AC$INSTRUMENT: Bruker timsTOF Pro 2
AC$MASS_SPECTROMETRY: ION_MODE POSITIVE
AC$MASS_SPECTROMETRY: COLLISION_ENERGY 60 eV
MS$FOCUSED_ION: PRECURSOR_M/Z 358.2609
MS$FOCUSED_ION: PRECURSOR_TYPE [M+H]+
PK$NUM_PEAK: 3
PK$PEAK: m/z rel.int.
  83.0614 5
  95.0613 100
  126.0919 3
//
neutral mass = 357.2529
candidate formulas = C20H31N5O (+2.1 ppm), C18H36N3O2P (-2.5 ppm), C20H36FNOS (+9.7 ppm); 11 CHNOPSFCl formulas within 10 ppm
formula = C20H31N5O
smiles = Cn1cncc1CN1CCCC(Cc2nc(C3CCCCCC3)no2)C1
